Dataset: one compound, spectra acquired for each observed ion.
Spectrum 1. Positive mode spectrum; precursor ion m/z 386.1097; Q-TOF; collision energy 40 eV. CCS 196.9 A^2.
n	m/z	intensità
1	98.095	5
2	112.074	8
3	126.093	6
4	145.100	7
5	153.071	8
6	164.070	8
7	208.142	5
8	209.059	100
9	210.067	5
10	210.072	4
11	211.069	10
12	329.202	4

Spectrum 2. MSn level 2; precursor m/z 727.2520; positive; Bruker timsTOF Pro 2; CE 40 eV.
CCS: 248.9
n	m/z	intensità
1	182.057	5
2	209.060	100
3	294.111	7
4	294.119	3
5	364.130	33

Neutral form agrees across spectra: 363.1205 from 386.1097 as [M+Na]+, 363.1224 from 727.2520 as [2M+H]+.
Formula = C20H17N3O4
Fragments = from the [2M+H]+ precursor, 364.130 C20H18N3O4+, 294.111 C18H16NO3+, 209.060 C14H9O2+, 182.057 C7H8N3O3+
Smiles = c1(C)c(C(=O)N2CCOCC2c2ncon2)oc2c1ccc1ccccc12
Name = 4-{3-methylnaphtho[1,2-b]furan-2-carbonyl}-3-(1,2,4-oxadiazol-3-yl)morpholine
